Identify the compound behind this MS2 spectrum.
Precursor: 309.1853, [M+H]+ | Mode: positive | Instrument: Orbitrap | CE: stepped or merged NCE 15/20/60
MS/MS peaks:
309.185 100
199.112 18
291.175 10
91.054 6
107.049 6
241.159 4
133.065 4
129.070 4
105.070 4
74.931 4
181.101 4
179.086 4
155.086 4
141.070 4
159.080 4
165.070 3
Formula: C21H24O2
Any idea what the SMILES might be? C(C)C12C=CC3=C4CCC(=O)C=C4CCC3C1CCC2(O)C#C
Annotated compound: Gestrinone
